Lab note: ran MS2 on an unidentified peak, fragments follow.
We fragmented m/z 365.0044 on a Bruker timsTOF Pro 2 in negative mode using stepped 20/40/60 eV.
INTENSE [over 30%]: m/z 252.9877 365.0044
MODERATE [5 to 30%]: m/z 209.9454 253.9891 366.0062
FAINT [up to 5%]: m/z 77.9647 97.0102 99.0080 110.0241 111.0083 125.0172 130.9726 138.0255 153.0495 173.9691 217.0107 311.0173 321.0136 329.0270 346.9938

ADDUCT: [M-H]-
NEUTRAL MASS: 366.0111
PRECURSOR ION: C12H14ClN2O5S2-
FORMULA: C12H15ClN2O5S2
GROUPS: carboxylic acid; lactam; sulfonamide; thiophene; aryl chloride
SMILES: Cc1cc(S(=O)(=O)NCCN2CC(C(=O)O)CC2=O)sc1Cl
